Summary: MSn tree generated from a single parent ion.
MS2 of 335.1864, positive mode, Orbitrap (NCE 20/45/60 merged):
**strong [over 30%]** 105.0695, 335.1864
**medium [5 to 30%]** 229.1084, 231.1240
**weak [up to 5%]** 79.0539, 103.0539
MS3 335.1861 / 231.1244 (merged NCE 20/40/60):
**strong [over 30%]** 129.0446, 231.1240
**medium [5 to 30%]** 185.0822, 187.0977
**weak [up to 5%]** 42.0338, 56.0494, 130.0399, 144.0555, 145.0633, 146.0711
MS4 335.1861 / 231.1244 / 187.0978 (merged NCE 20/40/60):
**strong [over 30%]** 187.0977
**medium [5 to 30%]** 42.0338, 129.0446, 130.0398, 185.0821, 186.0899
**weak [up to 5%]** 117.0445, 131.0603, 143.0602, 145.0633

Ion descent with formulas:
C20H23N4O+, minus C8H8 gives C12H15N4O+, minus C2H4O gives C10H11N4+
Adduct: [M+H]+
Formula: C20H22N4O
Smiles: Cc1ccc(CNc2nnc(N3CCOCC3)c3ccccc23)cc1
Name: N-[(4-METHYLPHENYL)METHYL]-4-(MORPHOLIN-4-YL)PHTHALAZIN-1-AMINE
